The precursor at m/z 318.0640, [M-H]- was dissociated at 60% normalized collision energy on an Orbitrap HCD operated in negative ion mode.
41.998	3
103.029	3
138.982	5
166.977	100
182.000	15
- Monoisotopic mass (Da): 319.0724
- Which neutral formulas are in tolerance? C8H11ClFN9O2 (+1.4 ppm), C13H16ClF2N3S (-2.7 ppm), C14H11F2N5S (+3.0 ppm), C15H14ClN3O3 (-3.4 ppm); 34 CHNOPSFCl formulas within 5 ppm
- MolecularFormula: C15H14ClN3O3
- Major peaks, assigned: 182.000 C8H5ClNO2-, 103.029 C6H3N2-
- What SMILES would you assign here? COc1cc(Cl)c(C=NNC(=O)c2ccncc2)cc1OC
